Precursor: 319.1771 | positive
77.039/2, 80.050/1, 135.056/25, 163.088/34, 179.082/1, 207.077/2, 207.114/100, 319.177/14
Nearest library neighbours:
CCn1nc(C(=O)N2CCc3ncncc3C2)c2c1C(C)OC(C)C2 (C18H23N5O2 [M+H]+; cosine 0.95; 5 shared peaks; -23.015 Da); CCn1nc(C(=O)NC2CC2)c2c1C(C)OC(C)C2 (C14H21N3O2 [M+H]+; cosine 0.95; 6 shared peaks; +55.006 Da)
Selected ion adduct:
[M+H]+
Neutral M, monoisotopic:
318.1692
Anyone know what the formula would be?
C16H22N4O3
Peak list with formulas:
207.114 C11H15N2O2+; 163.088 C9H11N2O+; 135.056 C7H7N2O+
What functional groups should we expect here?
amide, alcohol, nitrile, pyrazole
Proposed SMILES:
CCn1nc(C(=O)N2CC(O)(CC#N)C2)c2c1C(C)OC(C)C2
Instrument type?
Bruker timsTOF Pro 2
Which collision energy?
20/40/60 eV combined
CCS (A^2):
177.0
